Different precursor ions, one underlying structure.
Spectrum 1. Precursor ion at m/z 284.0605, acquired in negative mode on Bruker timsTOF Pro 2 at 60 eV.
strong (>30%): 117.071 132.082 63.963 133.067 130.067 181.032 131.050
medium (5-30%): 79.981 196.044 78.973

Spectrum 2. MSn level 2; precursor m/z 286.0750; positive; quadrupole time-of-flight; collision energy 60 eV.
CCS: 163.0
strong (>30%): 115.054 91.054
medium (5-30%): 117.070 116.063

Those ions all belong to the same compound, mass 285.0678 from 284.0605 as [M-H]-; 285.0677 from 286.0750 as [M+H]+.
Question: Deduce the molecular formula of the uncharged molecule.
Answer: C12H15NO5S
Question: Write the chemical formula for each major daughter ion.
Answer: from the [M+H]+ precursor, 117.070 C9H9+, 116.063 C9H8+, 115.054 C9H7+, 91.054 C7H7+
Question: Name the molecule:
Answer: 2-(2,3-dihydro-1H-indene-5-sulfonamido)-3-hydroxypropanoic acid
Question: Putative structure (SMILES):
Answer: C1Cc2ccc(S(=O)(=O)NC(CO)C(=O)O)cc2C1
